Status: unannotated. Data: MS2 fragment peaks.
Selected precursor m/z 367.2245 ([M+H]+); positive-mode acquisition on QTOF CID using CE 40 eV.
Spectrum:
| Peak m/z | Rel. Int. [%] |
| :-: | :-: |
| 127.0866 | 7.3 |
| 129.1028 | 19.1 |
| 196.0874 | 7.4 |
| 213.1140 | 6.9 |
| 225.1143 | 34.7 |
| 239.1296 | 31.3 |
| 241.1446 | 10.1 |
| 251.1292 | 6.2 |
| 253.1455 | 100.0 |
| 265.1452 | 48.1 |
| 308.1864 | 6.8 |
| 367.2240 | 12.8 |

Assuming [M+H]+, what neutral mass results? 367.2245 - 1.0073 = 366.2172 Da.
Note: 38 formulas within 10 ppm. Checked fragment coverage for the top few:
C17H35FN2OS2 -0.7 ppm, 97%
C20H26N6O +1.1 ppm, 100%
C16H31FN2O6 +1.7 ppm, 97%
C12H30N8O3S +2.9 ppm, 95%
C16H34N2O5S -4.4 ppm, 94%
Tie-break: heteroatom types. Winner C20H26N6O (+1.1 ppm, RDBE 11); runner-up C16H31FN2O6 needs more element kinds.
Going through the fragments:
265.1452 C16H17N4+, loss of C4H10N2O
253.1455 C15H17N4+, loss of C5H10N2O
241.1446 C14H17N4+, loss of C6H10N2O
239.1296 C14H15N4+, loss of C6H12N2O
225.1143 C13H13N4+, loss of C7H14N2O
196.0874 C12H10N3+, loss of C8H17N3O
129.1028 C6H13N2O+, loss of C14H14N4
Annotation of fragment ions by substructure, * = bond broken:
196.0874 *c1nc(-c2cccnc2)nc2c1CCC2
With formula C20H26N6O, the structure that explains the spectrum is CNC(=O)CN1CCCN(c2nc(-c3cccnc3)nc3c2CCC3)CC1.
